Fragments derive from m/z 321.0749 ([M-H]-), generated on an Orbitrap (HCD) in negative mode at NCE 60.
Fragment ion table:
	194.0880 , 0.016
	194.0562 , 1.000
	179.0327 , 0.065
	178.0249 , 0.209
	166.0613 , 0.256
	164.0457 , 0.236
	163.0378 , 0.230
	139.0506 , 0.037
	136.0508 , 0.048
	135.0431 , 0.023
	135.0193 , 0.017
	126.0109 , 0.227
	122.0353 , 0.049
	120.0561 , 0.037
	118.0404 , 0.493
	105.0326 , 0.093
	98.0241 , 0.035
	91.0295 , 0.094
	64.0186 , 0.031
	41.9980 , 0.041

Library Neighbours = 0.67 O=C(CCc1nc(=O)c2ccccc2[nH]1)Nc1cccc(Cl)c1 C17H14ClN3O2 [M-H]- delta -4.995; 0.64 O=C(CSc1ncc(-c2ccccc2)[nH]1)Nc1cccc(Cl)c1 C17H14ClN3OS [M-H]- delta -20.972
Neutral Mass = 322.0833
Formula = C14H15ClN4O3
Fragments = 194.0562 C8H8N3O3-, 178.0249 C7H4N3O3-, 166.0613 C7H8N3O2-, 164.0457 C7H6N3O2-, 126.0109 C6H5ClN-, 118.0404 C6H4N3-, 105.0326 C5H3N3-, 91.0295 C5H3N2-
Smiles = COCc1cc(=O)n(CC(=O)Nc2ccc(Cl)cc2)c(N)n1
Name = 2-[2-AMINO-4-(METHOXYMETHYL)-6-OXO-1,6-DIHYDROPYRIMIDIN-1-YL]-N-(4-CHLOROPHENYL)ACETAMIDE
